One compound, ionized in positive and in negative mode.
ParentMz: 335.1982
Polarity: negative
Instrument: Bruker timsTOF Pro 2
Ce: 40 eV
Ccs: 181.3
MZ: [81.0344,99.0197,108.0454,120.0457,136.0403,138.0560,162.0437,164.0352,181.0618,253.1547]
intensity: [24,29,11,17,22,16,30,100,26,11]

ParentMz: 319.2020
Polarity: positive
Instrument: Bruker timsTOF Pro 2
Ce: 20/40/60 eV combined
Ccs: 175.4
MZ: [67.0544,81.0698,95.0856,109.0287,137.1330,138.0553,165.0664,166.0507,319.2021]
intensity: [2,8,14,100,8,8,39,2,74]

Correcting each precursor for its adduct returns 336.2055 from 335.1982 as [M-H]-; 336.2053 from 319.2020 as [M+H-H2O]+.
formula: C18H28N2O4
fragments: from the [M-H]- precursor, 181.0618 C8H9N2O3-; 164.0352 C8H6NO3-; 162.0437 C8H6N2O2-; 99.0197 C3H3N2O2-; 81.0344 C5H5O-
smiles: C1(C)(C)CC(C)CC(CO)(NC(=O)CNC(=O)c2ccoc2C)C1
